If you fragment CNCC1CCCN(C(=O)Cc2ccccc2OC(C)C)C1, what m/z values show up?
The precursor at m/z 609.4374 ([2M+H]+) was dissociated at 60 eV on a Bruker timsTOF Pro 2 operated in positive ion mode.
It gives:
* 98.0961=23% <C6H12N+>
* 129.1390=18% <C7H17N2+>
* 135.0449=32% <C8H7O2+>
* 214.1229=17% <C14H16NO+>
* 245.1647=100% <C15H21N2O+>
* 246.1834=10% <C16H24NO+>
* 305.2223=51% <C18H29N2O2+>
Ion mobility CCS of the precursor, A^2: 247.4
